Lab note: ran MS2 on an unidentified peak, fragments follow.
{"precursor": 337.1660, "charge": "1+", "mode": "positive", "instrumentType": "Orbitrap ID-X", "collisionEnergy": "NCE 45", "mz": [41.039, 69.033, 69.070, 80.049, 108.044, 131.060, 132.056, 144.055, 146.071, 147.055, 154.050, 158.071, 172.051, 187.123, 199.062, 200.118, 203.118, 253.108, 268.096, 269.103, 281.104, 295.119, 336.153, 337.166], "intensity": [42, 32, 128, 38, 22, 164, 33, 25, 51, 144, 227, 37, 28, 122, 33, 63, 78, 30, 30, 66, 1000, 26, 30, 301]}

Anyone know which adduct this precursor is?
[M+H]+
Enter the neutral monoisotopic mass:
336.1586
Formula:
C19H20N4O2
double_bond_equivalents:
12
Structural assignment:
c1cc(N2CCCCC2)ccc1-c1noc(-c2cc(C3CC3)on2)n1
